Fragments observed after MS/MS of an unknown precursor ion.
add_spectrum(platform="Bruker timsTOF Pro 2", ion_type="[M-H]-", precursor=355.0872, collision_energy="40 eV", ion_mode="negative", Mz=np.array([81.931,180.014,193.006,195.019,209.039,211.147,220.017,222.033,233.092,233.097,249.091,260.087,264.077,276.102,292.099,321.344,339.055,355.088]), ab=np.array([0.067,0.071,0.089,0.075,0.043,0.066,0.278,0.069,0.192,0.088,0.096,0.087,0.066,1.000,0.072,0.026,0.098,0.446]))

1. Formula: C17H16N4O3S
2. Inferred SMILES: CS(=O)(=O)c1ccc2ncnc(NCc3ccc(C(N)=O)cc3)c2c1
3. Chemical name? 4-{[(6-methanesulfonylquinazolin-4-yl)amino]methyl}benzamide
